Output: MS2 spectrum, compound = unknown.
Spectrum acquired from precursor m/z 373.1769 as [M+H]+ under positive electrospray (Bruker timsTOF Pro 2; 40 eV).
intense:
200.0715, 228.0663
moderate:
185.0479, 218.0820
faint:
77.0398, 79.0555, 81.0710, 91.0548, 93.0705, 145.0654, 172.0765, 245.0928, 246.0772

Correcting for [M+H]+, the parent compound comes out at 373.1769 - 1.0073 = 372.1696 Da.
10 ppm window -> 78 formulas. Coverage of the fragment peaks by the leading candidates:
C17H25FN2O6 -0.1 ppm, 100%
C21H20N6O -0.6 ppm, 100%
C13H24N8O3S +1.1 ppm, 100%
C20H24N2O5 +3.0 ppm, 100%
In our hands C20H24N2O5 and C21H20N6O covered the product ions equally; we went with C20H24N2O5 (+3.0 ppm, RDBE 10).
Explained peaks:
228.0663 C13H10NO3+, loss of C7H15NO2
218.0820 C12H12NO3+, loss of C8H13NO2
200.0715 C12H10NO2+, loss of C8H15NO3
185.0479 C11H7NO2+, loss of C9H18NO3
81.0710 C6H9+, loss of C14H16N2O5
Everything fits O=C(NC1(CCO)CCOCC1)c1ccc(Oc2cccc(OC)c2)cn1, a C20H24N2O5 molecule.
